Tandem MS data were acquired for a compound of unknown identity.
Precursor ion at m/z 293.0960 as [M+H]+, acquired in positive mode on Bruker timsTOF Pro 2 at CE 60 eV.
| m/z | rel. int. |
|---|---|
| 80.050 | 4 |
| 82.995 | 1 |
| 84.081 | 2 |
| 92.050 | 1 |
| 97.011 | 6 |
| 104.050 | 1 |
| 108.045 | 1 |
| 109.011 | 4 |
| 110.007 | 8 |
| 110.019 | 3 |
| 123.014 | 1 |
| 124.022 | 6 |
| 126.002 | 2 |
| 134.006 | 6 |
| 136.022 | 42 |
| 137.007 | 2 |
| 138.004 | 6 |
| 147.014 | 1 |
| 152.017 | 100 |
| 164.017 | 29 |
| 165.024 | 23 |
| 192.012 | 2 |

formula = C14H16N2O3S
smiles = O=C(Cn1ccc(=O)c2sccc21)NCC1CCCO1
name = 2-{7-oxo-4H,7H-thieno[3,2-b]pyridin-4-yl}-N-[(oxolan-2-yl)methyl]acetamide
